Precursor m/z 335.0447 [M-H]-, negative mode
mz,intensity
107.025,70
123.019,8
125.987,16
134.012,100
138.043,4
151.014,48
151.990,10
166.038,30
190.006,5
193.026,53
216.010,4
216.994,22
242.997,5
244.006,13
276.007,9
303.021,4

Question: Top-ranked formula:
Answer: C15H13ClN2O5
Question: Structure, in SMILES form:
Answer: c1(Cl)ccc(C(=O)Nc2cc(C(=O)OC)c[nH]c2=O)cc1OC
Question: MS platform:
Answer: Bruker timsTOF Pro 2
Question: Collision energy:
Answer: 60 eV
Question: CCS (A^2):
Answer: 181.8
